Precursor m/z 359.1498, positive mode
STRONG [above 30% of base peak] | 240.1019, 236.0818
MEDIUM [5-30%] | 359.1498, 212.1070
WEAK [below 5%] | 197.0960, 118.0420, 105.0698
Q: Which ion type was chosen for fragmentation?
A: [M+H]+
Q: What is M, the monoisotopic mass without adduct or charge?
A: 358.1430
Q: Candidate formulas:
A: C21H18N4O2 (-1.3 ppm), C11H24FN4O6P (+2.2 ppm), C16H18F4N4O (+2.4 ppm); 41 CHNOPSFCl formulas within 5 ppm
Q: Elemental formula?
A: C21H18N4O2
Q: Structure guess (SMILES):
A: COc1ccccc1NC(=O)c1ccc(Cn2nnc3ccccc32)cc1
Q: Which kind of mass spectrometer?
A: Orbitrap ID-X
Q: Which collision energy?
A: 20% (normalized)
